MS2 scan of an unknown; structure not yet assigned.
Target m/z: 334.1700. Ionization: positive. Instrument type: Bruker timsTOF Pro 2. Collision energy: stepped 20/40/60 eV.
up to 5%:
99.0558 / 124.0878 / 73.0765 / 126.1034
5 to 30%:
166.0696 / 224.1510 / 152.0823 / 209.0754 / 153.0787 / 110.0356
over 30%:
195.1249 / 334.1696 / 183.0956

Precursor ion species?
[M+H]+
What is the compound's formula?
C16H23N5OS
Output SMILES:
CCCn1cc(NC(=O)NCCN2CCc3sccc3C2)cn1
